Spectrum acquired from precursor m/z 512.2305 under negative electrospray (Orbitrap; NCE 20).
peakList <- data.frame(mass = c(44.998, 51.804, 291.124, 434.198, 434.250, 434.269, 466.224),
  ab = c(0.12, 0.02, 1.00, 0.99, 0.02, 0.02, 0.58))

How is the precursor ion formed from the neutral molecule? [M+HCOO]-
Formulas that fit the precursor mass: C15H36F3N7O2S2 (-0.2 ppm), C20H31ClFN9O (-0.2 ppm), C28H29N5O2 (+0.4 ppm), C21H35F2NO8 (-1.7 ppm); 67 CHNOPSFCl formulas within 5 ppm
Molecular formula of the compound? C28H29N5O2
Key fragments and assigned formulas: 466.224 C28H28N5O2-, 434.198 C27H24N5O-, 291.124 C17H15N4O-
Which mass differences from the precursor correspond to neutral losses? CH2O2 (formic acid from the adduct) to 466.224
Please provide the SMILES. Cc1c(CCC(=O)NCCc2c[nH]c3ccccc23)c(OC)nc2c1c(C)nn2-c1ccccc1
Compound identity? N-[2-(1H-INDOL-3-YL)ETHYL]-3-{6-METHOXY-3,4-DIMETHYL-1-PHENYL-1H-PYRAZOLO[3,4-B]PYRIDIN-5-YL}PROPANAMIDE
